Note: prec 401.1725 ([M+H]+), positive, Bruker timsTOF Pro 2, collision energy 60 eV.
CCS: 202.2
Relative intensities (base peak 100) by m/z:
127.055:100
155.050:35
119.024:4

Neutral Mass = 400.1648
Formula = C22H20N6O2
Rdbe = 16
Smiles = O=C(NC1CCCN(C(=O)c2cnc3[nH]nnc3c2)C1)c1ccc2ccccc2c1
